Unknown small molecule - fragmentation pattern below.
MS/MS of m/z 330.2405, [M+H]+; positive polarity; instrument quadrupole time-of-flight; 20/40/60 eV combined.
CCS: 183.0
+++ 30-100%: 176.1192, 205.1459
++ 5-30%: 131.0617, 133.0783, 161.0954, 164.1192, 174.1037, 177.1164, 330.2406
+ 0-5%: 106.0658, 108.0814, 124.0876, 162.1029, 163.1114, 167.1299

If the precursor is [M+H]+, then M = 330.2405 - 1.0073 = 329.2332 Da.
10 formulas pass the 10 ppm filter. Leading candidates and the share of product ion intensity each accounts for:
C17H27N7 +1.3 ppm, 85%
C14H28FN7O -2.2 ppm, 15%
C16H32ClN5 -4.3 ppm, 14%
Formula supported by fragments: C17H27N7, +1.3 ppm, RDBE 8.
Main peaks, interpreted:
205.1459 C11H17N4+, loss of C6H11N3
177.1164 C9H13N4+, loss of C8H15N3
176.1192 C10H14N3+, loss of C7H14N4
174.1037 C10H12N3+, loss of C7H16N4
164.1192 C9H14N3+, loss of C8H14N4
133.0783 C8H9N2+, loss of C9H19N5
131.0617 C8H7N2+, loss of C9H21N5
Formula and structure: C17H27N7; CC(C)Cn1ncnc1CN1CCCC1c1ccc(N(C)C)nn1
